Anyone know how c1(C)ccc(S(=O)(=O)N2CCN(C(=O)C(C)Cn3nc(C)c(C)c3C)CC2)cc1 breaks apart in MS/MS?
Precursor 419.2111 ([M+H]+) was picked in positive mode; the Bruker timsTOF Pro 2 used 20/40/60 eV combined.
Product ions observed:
69.0338 : 7 "C4H5O+", 91.0547 : 3 "C7H7+", 123.0922 : 17 "C7H11N2+", 179.1185 : 100 "C10H15N2O+", 419.2124 : 32 "C21H31N4O3S+"
